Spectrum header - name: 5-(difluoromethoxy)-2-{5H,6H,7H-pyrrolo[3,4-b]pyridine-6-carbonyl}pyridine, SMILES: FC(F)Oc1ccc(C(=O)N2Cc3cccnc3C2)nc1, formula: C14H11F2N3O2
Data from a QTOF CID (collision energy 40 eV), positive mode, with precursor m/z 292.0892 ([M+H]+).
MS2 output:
- +++ >30%: 144.026
- ++ 5-30%: 119.061,94.029,96.025,162.037
- + <5%: 120.068,172.021,224.082
Ion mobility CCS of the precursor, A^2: 169.4
